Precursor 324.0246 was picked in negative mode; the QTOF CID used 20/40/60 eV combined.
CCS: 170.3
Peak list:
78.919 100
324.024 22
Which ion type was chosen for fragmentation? [M-H]-. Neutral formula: C14H16BrNO3. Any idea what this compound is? 2-[1-(2-bromo-4-methylphenyl)-N-(cyclopropylmethyl)formamido]acetic acid. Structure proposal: Cc1ccc(C(=O)N(CC(=O)O)CC2CC2)c(Br)c1.
